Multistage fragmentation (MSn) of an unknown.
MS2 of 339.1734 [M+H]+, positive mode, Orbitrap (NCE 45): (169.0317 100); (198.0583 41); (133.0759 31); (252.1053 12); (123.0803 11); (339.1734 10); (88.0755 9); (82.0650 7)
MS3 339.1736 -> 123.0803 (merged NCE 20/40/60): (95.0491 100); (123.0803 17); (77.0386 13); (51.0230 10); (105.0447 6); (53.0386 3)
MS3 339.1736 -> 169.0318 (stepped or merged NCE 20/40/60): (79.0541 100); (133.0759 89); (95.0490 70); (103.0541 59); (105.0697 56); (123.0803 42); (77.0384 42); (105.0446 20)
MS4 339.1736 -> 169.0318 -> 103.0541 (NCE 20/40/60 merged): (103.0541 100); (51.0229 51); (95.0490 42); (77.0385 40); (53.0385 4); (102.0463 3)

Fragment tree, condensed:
C17H27N2O3S+ -(C9H16N2O2S)-> C8H11O+
C17H27N2O3S+ -(C9H18N2O)-> C8H9O2S+ -(H2O2S)-> C8H7+
{"formula": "C17H26N2O3S", "smiles": "CCc1ccc(S(=O)(=O)N2CCC(N3CCC(O)C3)CC2)cc1"}
